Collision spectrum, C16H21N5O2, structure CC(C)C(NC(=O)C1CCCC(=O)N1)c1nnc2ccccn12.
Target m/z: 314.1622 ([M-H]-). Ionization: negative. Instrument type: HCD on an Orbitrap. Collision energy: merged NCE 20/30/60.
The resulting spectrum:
>30%: m/z 118.0411, 195.1143, 314.1626
5-30%: m/z 91.0297, 217.1099, 271.1079, 296.1521
<5%: m/z 41.0141, 41.9982, 96.0454, 215.0943
